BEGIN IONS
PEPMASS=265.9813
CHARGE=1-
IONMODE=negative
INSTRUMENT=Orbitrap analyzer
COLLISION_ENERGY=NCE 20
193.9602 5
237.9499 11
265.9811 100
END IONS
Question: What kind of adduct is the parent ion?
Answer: [M-H]-
Question: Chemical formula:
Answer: C11H10BrNO2
Question: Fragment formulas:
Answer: 237.9499 C9H5BrNO2-, 193.9602 C8H5BrN-
Question: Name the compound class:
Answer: Indoles and derivatives
Question: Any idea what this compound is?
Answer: ethyl 6-bromo-1H-indole-3-carboxylate
Question: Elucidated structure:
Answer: CCOC(=O)c1c[nH]c2cc(Br)ccc12
Question: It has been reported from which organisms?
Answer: Iotrochota purpurea
